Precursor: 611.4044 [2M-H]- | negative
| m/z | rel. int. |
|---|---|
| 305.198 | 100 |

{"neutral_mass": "306.2056", "formula": "C16H26N4O2", "fragments": "305.198 C16H25N4O2-", "rdbe": "6", "instrument": "Bruker timsTOF Pro 2", "collision_energy": "20 eV", "ccs": "279.1"}
